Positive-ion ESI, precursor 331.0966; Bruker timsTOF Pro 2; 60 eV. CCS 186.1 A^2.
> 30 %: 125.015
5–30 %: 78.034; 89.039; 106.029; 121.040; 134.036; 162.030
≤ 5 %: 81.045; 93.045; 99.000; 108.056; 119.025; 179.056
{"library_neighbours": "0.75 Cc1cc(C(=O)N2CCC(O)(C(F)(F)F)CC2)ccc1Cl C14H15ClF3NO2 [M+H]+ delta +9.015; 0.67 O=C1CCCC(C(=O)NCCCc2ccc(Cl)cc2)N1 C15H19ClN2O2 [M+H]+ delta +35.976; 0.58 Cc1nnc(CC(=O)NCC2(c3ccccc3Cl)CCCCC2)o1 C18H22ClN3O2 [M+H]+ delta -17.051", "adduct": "[M+H]+", "candidate_formulas": "C12H24FO3PS2 (+1.4 ppm), C16H15ClN4O2 (+2.9 ppm), C14H11F5N4 (-3.2 ppm), C13H18F4O3S (-5.9 ppm), C10H14N6O7 (-9.3 ppm); 83 CHNOPSFCl formulas within 10 ppm", "formula": "C16H15ClN4O2", "fragments": "179.056 C7H7N4O2+, 162.030 C7H4N3O2+, 134.036 C6H4N3O+, 125.015 C7H6Cl+, 108.056 C5H6N3+, 89.039 C7H5+", "smiles": "CCC(NC(=O)c1ccc2n[nH]c(=O)n2c1)c1cccc(Cl)c1"}
